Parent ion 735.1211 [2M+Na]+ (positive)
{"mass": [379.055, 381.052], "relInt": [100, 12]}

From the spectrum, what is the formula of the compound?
C18H16N2O2S2
Which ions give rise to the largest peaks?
379.055 C18H16N2NaO2S2+
Which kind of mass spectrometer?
Bruker timsTOF Pro 2
Which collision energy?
20 eV
Collision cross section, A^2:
257.6
